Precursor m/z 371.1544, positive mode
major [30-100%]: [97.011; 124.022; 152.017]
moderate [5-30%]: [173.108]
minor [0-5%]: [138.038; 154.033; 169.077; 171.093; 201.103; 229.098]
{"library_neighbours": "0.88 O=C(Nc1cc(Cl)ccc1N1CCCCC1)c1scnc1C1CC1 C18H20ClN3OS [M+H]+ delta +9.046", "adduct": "[M+H]+", "neutral_mass": "370.1463", "formula": "C19H22N4O2S", "precursor_ion": "C19H23N4O2S+", "smiles": "c1nc(C2CC2)c(C(=O)Nc2ccccc2N2CCC(C(N)=O)CC2)s1", "instrument": "Bruker timsTOF Pro 2", "collision_energy": "40 eV", "ccs": "185.8"}
